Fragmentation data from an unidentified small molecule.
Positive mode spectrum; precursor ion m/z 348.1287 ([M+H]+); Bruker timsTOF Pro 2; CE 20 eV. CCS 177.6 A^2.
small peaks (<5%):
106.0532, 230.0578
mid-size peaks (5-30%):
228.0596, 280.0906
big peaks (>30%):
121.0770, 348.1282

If [M+H]+ is correct, the neutral compound is 348.1287 - 1.0073 = 347.1214 Da.
Against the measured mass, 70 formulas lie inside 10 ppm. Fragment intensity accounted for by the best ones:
C19H17N5S +2.8 ppm, 100%
C15H17N5O5 -4.5 ppm, 100%
C11H21N7O2S2 +4.6 ppm, 100%
Product-ion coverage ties C19H17N5S with C15H17N5O5; formula assigned as C19H17N5S (+2.8 ppm, RDBE 14).
Proposed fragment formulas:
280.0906 C16H14N3S+, loss of C3H4N2
228.0596 C12H10N3S+, loss of C7H8N2
121.0770 C7H9N2+, loss of C12H9N3S
The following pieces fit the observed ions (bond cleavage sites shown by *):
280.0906 *C1CCCN1c1ncnc2scc(-c3ccccc3)c12
228.0596 *N(*)c1ncnc2scc(-c3ccccc3)c12
121.0770 *CCCC(*)c1ncc[nH]1
Pretty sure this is 2-(1-{5-phenylthieno[2,3-d]pyrimidin-4-yl}pyrrolidin-2-yl)-1H-imidazole, C19H17N5S, SMILES c1ccc(-c2csc3ncnc(N4CCCC4c4ncc[nH]4)c23)cc1.
